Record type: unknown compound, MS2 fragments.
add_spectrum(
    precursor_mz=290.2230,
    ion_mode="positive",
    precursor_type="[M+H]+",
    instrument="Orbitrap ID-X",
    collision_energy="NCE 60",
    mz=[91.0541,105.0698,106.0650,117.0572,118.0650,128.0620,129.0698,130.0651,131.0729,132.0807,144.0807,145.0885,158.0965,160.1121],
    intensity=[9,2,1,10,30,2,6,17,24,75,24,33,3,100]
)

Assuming [M+H]+, subtracting the adduct gives 290.2230 - 1.0073 = 289.2157 Da for the neutral.
We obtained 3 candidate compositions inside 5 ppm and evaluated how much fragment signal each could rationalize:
C17H27N3O +1.1 ppm, 100%
C14H28FN3O2 -2.9 ppm, 0%
C15H32NO2P -4.6 ppm, 0%
Since C17H27N3O explains more fragment intensity than any rival, it was chosen (+1.1 ppm, RDBE 6).
Given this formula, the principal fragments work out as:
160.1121 C11H14N+, loss of C6H14N2O
145.0885 C10H11N+, loss of C7H17N2O
144.0807 C10H10N+, loss of C7H18N2O
132.0807 C9H10N+, loss of C8H18N2O
131.0729 C9H9N+, loss of C8H19N2O
130.0651 C9H8N+, loss of C8H20N2O
118.0650 C8H8N+, loss of C9H20N2O
117.0572 C8H7N+, loss of C9H21N2O
91.0541 C7H7+, loss of C10H21N3O; benzyl/tropylium
Everything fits CC(C)NC(=O)CCNC1CCCN(C)c2ccccc21, a C17H27N3O molecule.
